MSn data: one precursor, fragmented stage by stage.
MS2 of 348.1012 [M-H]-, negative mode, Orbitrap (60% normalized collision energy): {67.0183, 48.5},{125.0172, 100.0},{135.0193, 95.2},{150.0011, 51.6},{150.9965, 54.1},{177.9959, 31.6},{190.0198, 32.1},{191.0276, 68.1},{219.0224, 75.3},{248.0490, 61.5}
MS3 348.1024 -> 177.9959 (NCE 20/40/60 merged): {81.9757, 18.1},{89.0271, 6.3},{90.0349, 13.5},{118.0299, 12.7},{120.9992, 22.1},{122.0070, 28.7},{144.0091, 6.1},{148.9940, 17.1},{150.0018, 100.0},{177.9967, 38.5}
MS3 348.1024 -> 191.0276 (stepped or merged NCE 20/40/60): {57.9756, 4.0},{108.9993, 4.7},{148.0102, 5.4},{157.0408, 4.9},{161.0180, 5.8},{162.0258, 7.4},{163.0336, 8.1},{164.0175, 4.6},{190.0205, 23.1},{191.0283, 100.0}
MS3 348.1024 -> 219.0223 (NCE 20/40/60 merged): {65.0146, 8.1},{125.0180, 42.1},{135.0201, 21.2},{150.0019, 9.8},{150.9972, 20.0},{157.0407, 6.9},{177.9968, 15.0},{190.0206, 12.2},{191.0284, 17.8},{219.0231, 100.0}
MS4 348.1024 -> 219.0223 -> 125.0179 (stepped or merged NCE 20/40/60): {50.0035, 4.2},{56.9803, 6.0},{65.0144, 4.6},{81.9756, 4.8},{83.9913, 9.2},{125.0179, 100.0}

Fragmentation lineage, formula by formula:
C16H18N3O4S- -(C8H14N2O2)-> C8H4NO2S-
C16H18N3O4S- -(C7H11NO3)-> C9H7N2OS-
C16H18N3O4S- -(C6H11NO2)-> C10H7N2O2S- -(C5H2O2)-> C5H5N2S-
Q: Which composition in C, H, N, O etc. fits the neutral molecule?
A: C16H19N3O4S
Q: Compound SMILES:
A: CC(C)(C)OC(=O)N1CCc2nc(NC(=O)c3ccoc3)sc2C1
